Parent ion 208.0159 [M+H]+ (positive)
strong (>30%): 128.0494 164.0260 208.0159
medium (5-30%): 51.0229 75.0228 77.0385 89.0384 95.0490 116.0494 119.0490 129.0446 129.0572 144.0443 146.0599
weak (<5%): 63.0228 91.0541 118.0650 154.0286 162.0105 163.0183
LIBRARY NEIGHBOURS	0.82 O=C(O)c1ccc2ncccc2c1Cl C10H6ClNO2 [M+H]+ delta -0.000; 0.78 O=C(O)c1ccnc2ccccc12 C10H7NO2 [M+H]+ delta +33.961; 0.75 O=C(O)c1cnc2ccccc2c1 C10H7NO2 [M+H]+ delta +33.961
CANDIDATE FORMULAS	C10H6ClNO2 (-0.4 ppm), C5H3F2N3O4 (-2.6 ppm), C6H4F3N3S (+4.0 ppm); 7 CHNOPSFCl formulas within 5 ppm
FORMULA	C10H6ClNO2
NEUTRAL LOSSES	CO2 (carbon dioxide) to 164.0260
DIAGNOSTIC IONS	77.0385 = phenyl
RDBE	8
NAME	8-chloroquinoline-5-carboxylic acid
SMILES	O=C(O)c1ccc(Cl)c2ncccc12
INSTRUMENT	Orbitrap ID-X, MSn scans merged into one pseudo-MS2
COLLISION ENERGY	stepped or merged NCE 20/40/60
